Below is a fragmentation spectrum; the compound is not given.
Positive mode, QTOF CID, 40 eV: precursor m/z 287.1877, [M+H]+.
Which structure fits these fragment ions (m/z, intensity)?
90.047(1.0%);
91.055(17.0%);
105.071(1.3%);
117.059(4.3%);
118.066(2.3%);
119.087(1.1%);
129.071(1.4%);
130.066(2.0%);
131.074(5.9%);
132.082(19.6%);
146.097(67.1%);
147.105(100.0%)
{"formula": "C16H22N4O", "smiles": "CCC(Nc1cccc(Cn2nc(C)cc2C)c1)C(N)=O"}
